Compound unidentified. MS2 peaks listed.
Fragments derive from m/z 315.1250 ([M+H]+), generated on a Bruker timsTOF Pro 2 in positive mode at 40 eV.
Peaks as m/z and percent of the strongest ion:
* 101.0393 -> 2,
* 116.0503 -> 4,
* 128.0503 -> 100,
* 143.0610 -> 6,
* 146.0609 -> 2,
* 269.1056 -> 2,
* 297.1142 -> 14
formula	C19H14N4O
rdbe	15
smiles	O=C(Nc1cccc(-c2ccn[nH]2)c1)c1ccc2ccccc2n1
